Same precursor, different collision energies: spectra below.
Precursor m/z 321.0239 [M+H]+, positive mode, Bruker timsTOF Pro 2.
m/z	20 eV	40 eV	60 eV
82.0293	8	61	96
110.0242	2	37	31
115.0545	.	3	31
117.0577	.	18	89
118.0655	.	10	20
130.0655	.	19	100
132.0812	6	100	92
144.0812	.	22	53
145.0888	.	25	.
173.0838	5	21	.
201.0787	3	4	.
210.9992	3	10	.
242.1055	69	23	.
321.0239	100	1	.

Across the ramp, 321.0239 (C14H14BrN2O2+) is the base peak at the low end and 130.0655 (C9H8N+) at the high end.
{"formula": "C14H13BrN2O2", "smiles": "C1CCc2cc(Br)ccc2N1C(=O)c1cc(C)no1"}
